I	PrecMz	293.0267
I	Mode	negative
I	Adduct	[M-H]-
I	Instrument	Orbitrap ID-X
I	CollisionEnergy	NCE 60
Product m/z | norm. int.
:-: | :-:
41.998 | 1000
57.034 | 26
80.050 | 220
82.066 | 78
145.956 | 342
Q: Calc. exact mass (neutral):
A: 294.0338
Q: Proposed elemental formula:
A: C11H13Cl2FN2O2
Q: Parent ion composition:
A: C11H12Cl2FN2O2-
Q: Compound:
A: (R)-4,6-DICHLORO-N-(2-FLUORO-3-HYDROXY-3-METHYLBUTYL)NICOTINAMIDE
Q: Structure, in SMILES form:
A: CC(C)(O)C(F)CNC(=O)c1cnc(Cl)cc1Cl
